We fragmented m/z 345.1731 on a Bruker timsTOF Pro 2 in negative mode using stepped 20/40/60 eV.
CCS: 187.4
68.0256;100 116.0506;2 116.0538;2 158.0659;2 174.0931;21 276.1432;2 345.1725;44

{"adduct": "[M-H]-", "neutral_mass": "346.1794", "candidate_formulas": "C21H22N4O (+2.9 ppm), C17H27FO6 (+3.5 ppm), C21H30S2 (+4.3 ppm), C12H28ClFN4O4 (+6.0 ppm), C12H25F3N4O4 (-7.0 ppm); 43 CHNOPSFCl formulas within 10 ppm", "formula": "C21H22N4O", "fragments": "174.0931 C11H12NO-; 68.0256 C2H2N3-", "smiles": "c1ccc(C)c(C2CC2C(=O)NCc2ccccc2Cn2cncn2)c1"}
